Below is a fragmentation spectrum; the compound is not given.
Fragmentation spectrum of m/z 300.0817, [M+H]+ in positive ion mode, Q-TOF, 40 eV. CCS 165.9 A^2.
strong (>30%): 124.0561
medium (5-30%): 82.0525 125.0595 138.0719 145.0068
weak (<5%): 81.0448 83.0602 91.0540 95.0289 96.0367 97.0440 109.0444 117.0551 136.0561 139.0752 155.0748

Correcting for [M+H]+, the parent compound comes out at 300.0817 - 1.0073 = 299.0744 Da.
Of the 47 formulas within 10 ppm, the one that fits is C12H14FN3O3S (+1.4 ppm, RDBE 7).
Subformula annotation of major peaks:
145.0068 C4H5N2O2S+, loss of C8H10FNO
138.0719 C8H9FN+, loss of C4H6N2O3S
136.0561 C8H7FN+, loss of C4H8N2O3S
124.0561 C7H7FN+, loss of C5H8N2O3S
97.0440 C6H6F+, loss of C6H9N3O3S
96.0367 C6H5F+, loss of C6H10N3O3S
82.0525 C4H6N2+, loss of C8H9FNO3S
81.0448 C4H5N2+, loss of C8H10FNO3S
Compound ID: N-(3-fluorophenyl)-N-(2-hydroxyethyl)-1-methyl-1H-pyrazole-4-sulfonamide; molecular formula C12H14FN3O3S; SMILES Cn1cc(S(=O)(=O)N(CCO)c2cccc(F)c2)cn1
